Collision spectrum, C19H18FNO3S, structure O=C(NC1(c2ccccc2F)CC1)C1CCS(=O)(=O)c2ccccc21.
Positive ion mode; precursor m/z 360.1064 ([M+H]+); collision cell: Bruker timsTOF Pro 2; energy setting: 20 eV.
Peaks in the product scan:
117.0700 / 2 <C9H9+>; 135.0272 / 2; 135.0612 / 2 <C9H8F+>; 152.0881 / 39 <C9H11FN+>; 181.0325 / 100; 209.0274 / 18 <C10H9O3S+>; 360.1064 / 7 <C19H19FNO3S+>
